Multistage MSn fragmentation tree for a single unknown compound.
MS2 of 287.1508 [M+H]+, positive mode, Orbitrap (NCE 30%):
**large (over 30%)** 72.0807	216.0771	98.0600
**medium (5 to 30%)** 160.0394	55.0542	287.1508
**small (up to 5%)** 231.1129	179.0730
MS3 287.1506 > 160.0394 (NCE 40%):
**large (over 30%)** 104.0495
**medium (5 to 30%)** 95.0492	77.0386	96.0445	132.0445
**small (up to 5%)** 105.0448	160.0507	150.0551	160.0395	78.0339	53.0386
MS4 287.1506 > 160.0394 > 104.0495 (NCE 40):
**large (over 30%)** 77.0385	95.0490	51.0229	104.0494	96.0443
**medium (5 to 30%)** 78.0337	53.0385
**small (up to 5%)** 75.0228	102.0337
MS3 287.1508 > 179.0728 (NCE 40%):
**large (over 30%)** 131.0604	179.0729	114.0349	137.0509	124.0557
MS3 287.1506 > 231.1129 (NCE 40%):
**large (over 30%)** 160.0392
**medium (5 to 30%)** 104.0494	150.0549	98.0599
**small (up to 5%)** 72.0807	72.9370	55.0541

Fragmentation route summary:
C15H19N4O2+ -(C2H4N2)-> C13H15N2O2+
- Identify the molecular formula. C15H18N4O2
- Assigned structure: Cc1noc(-c2ccc(C)c(NC(=O)N3CCCC3)c2)n1
